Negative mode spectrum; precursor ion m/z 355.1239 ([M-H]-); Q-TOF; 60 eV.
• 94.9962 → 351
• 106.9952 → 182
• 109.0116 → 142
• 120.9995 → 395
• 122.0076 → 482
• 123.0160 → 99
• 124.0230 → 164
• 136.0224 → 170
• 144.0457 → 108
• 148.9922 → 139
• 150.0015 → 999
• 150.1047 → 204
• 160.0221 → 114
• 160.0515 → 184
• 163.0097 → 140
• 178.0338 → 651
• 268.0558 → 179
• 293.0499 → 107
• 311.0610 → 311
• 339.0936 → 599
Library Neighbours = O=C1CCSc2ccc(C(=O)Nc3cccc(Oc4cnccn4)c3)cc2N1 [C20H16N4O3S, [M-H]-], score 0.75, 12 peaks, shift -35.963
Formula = C18H20N4O2S
Rdbe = 11
Smiles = CC(C)(C)c1ncc(NC(=O)c2ccc3c(c2)NC(=O)CCS3)cn1
